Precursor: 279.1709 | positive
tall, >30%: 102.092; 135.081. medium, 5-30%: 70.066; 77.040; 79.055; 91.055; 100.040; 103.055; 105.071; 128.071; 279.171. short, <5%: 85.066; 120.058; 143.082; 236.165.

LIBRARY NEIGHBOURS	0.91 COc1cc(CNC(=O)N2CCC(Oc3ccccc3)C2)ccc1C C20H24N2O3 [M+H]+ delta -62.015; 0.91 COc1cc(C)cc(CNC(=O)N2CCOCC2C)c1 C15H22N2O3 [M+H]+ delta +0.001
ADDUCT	[M+H]+
FORMULA	C15H22N2O3
FRAGMENTS	135.081 C9H11O+; 128.071 C6H10NO2+; 105.071 C8H9+; 102.092 C5H12NO+; 100.040 C4H6NO2+; 91.055 C7H7+; 77.040 C6H5+; 70.066 C4H8N+
SMILES	COc1cc(C)cc(CNC(=O)N2CCC(OC)C2)c1
NAME	(3S)-3-methoxy-N-[(3-methoxy-5-methylphenyl)methyl]pyrrolidine-1-carboxamide
INSTRUMENT	Bruker timsTOF Pro 2
COLLISION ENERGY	20/40/60 eV combined
CCS	168.9
